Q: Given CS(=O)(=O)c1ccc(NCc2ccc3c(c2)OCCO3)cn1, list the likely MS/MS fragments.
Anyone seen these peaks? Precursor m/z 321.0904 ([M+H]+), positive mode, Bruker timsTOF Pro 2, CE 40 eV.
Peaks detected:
strong (>30%): 149.0603 [C9H9O2+]
medium (5-30%): 121.0651 [C8H9O+] 123.0445 [C7H7O2+]
weak (<5%): 77.0387 [C6H5+] 93.0701 [C7H9+] 105.0339 [C7H5O+]
